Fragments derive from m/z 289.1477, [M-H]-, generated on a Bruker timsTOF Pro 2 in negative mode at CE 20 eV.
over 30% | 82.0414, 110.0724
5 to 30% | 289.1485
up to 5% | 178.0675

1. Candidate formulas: C14H26O4S (-0.7 ppm), C15H19FN4O (+2.4 ppm), C9H21F3N4O3 (-5.5 ppm); 17 CHNOPSFCl formulas within 10 ppm
2. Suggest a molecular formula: C15H19FN4O
3. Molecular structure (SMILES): CCn1nccc1NC(=O)NC(C)c1ccc(C)c(F)c1
